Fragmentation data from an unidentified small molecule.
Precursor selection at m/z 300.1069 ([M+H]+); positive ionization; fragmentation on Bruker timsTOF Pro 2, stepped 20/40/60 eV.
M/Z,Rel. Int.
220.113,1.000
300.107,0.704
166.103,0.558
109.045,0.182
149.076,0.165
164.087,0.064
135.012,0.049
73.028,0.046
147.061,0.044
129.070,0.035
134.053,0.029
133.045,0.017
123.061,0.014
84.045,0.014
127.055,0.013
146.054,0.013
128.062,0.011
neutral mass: 299.0991
precursor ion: C14H19FNO3S+
formula: C14H18FNO3S
rdbe: 6
smiles: CS(=O)(=O)CCC(=O)N1CCC(c2cccc(F)c2)C1
